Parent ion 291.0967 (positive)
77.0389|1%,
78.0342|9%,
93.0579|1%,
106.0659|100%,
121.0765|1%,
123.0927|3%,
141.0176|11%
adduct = [M+H]+
candidate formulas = C15H15FN2OS (+1.8 ppm), C12H16F2N2O2S (-2.2 ppm), C14H17ClF2O2 (+3.1 ppm), C17H13F3O (-8.4 ppm); 47 CHNOPSFCl formulas within 10 ppm
formula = C15H15FN2OS
rdbe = 9
smiles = CC(NC(=O)CSc1ccc(F)cc1)c1ccccn1
name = 2-[(4-fluorophenyl)sulfanyl]-N-[1-(pyridin-2-yl)ethyl]acetamide
instrument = Bruker timsTOF Pro 2
collision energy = 40 eV
ccs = 161.5
